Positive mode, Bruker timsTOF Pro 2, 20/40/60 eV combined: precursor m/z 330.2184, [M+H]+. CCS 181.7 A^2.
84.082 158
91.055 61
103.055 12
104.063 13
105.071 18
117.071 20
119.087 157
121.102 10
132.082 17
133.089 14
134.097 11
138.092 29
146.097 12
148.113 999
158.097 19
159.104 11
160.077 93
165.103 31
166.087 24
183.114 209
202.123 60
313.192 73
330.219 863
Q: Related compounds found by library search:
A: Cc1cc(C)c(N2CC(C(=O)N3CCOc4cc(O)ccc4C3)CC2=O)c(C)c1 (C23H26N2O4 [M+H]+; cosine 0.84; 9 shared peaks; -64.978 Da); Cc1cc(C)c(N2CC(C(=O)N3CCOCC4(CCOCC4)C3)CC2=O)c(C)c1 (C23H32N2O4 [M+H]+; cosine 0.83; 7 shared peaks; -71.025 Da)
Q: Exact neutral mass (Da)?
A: 329.2103
Q: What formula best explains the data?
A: C19H27N3O2
Q: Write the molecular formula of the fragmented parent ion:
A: C19H28N3O2+
Q: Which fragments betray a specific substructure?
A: 84.082 = tetrahydropyridinium (piperidine type)
Q: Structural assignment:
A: Cc1cc(C)c(N2CC(C(=O)N3CCCC(N)C3)CC2=O)c(C)c1
